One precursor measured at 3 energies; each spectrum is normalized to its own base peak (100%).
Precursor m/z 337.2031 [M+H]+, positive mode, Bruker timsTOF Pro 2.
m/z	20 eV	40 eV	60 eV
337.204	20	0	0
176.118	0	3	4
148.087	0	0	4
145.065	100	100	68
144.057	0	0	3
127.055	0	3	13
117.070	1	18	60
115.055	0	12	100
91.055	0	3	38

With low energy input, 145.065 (C10H9O+) is the prominent product ion; with high energy input, 115.055 (C9H7+) is.
{"formula": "C20H24N4O", "smiles": "Cc1ccc(N2CCCC(NCC3=Cc4ccccc4OC3)C2)nn1", "name": "N-[(2H-chromen-3-yl)methyl]-1-(6-methylpyridazin-3-yl)piperidin-3-amine"}
